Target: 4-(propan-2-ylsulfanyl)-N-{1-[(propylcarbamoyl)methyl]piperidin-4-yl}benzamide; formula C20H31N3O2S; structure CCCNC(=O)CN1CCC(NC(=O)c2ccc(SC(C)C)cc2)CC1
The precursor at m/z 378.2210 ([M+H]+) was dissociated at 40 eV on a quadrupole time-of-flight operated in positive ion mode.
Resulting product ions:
96.081 6 C6H10N+
109.011 4 C6H5S+
137.006 53 C7H5OS+
179.054 100 C10H11OS+
248.111 3 C14H18NOS+
291.153 3 C16H23N2OS+
Collision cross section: 207.8
